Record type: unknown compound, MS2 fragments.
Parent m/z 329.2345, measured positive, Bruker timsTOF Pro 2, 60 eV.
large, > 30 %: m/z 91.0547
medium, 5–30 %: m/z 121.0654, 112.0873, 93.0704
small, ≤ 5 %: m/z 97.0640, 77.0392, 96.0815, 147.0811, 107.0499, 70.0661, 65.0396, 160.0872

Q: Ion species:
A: [M+H]+
Q: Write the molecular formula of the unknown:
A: C19H28N4O
Q: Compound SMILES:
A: CCc1nnc(CN2CC(C)CCC2c2ccccc2OC)n1C
Q: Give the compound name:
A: 1-[(5-ethyl-4-methyl-4H-1,2,4-triazol-3-yl)methyl]-2-(2-methoxyphenyl)-5-methylpiperidine
